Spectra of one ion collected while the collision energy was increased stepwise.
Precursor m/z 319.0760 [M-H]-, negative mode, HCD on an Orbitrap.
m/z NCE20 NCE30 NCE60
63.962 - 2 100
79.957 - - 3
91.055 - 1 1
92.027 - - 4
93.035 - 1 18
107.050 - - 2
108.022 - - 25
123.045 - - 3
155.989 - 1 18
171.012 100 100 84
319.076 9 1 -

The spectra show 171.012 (C7H7O3S-) as the strongest signal at low energy, with 63.962 (O2S-) taking its place at high energy.
Question: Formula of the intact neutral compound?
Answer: C15H16N2O4S
Question: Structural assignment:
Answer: COc1ccc(S(=O)(=O)NNC(=O)c2ccccc2C)cc1
